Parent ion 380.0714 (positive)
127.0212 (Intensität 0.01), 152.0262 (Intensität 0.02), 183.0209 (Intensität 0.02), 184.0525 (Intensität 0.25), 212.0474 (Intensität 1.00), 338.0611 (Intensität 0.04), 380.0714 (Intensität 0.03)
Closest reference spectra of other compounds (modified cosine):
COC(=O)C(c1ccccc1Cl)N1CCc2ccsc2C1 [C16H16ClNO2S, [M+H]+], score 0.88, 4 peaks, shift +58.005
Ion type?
[M+H]+
Possible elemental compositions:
C18H18ClNO4S (-1.0 ppm), C15H13N3O9 (-2.8 ppm), C11H9F4N7O4 (-2.9 ppm), C10H15FN7O4PS (+3.5 ppm), C11H15ClF5N5S (-4.1 ppm); 75 CHNOPSFCl formulas within 5 ppm
Which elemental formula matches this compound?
C18H18ClNO4S
Structure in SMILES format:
COC(=O)C(c1ccccc1Cl)N1CCc2sc(OC(C)=O)cc2C1
Identity:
vicagrel
Which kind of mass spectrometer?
Orbitrap ID-X
Which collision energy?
NCE 20
